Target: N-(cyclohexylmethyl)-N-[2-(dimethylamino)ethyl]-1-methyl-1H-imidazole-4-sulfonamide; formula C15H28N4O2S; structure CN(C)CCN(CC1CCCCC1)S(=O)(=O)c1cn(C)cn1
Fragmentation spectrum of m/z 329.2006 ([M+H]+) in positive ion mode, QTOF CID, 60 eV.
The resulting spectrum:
70.066 | 7 (C4H8N+) / 72.082 | 56 (C4H10N+) / 81.046 | 24 (C4H5N2+) / 97.041 | 3 / 101.018 | 12 (C3H5N2S+) / 124.113 | 4 (C8H14N+) / 129.013 | 4 (C4H5N2OS+) / 145.007 | 100 (C4H5N2O2S+) / 163.018 | 3 / 188.050 | 9
